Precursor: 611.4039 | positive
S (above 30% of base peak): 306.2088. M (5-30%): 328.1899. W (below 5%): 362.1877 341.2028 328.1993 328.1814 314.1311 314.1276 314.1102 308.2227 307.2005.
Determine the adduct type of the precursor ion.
[2M+H]+
Chemical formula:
C18H27NO3
Determine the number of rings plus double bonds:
6
Instrument:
Bruker timsTOF Pro 2
CE:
20 eV
CCS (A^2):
253.3
